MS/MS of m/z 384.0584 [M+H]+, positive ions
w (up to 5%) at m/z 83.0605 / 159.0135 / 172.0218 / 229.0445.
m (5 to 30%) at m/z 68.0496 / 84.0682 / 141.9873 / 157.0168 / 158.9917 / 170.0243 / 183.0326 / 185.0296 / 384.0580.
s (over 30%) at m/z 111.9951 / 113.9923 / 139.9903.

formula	C16H15ClFN3O3S
precursor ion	C16H16ClFN3O3S+
rdbe	10
smiles	n1ccc(Cl)cc1C(=O)N1CCN(S(=O)(=O)c2ccccc2F)CC1
instrument	Bruker timsTOF Pro 2
collision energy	40 eV
ccs	178.9
